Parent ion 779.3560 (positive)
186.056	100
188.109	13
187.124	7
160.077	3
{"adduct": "[2M+H]+", "neutral_mass": "389.1739", "formula": "C23H23N3O3", "precursor_ion": "C46H47N6O6+", "fragments": "188.109 C12H14NO+, 187.124 C12H15N2+, 186.056 C11H8NO2+", "smiles": "Cn1cc(C(=O)NC(CN2CCCC2=O)c2ccccc2)c2ccccc2c1=O", "name": "2-methyl-1-oxo-N-[2-(2-oxopyrrolidin-1-yl)-1-phenylethyl]-1,2-dihydroisoquinoline-4-carboxamide", "instrument": "Bruker timsTOF Pro 2", "collision_energy": "60 eV", "ccs": "274.9"}
